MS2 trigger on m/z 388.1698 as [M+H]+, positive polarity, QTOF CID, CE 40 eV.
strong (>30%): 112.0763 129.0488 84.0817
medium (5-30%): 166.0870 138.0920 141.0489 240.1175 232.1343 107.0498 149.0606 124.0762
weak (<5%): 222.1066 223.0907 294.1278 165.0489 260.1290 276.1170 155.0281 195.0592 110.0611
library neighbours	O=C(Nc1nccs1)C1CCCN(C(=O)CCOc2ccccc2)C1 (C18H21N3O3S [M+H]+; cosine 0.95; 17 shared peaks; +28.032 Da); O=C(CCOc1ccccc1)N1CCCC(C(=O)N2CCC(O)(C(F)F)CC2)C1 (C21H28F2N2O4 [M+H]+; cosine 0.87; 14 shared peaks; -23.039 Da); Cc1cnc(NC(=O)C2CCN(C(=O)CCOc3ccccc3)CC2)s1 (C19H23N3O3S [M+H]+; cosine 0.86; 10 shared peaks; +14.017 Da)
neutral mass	387.1617
candidate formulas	C20H25N3O3S (+2.2 ppm), C13H19F6N7 (+4.9 ppm), C15H31FNO5PS (-5.0 ppm); 93 CHNOPSFCl formulas within 10 ppm
formula	C20H25N3O3S
diagnostic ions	84.0817 = tetrahydropyridinium (piperidine type)
smiles	N1(C(=O)CCOc2ccccc2)CCCC(C(=O)Nc2ncc(CC)s2)C1
